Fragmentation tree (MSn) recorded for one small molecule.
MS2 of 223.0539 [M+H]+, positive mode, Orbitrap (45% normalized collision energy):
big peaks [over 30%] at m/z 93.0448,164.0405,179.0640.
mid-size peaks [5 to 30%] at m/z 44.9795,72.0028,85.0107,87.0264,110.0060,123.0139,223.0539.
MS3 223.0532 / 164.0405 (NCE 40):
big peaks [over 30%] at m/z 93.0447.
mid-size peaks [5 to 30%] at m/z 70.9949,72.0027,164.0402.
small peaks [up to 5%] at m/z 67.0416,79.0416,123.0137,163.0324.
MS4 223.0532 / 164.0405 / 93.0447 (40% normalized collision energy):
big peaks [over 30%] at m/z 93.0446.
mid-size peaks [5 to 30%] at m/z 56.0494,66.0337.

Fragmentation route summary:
C10H11N2O2S+, minus C2H3O2 gives C8H8N2S+
Formula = C10H10N2O2S
Smiles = CCc1nc(-n2cccc2)sc1C(=O)O
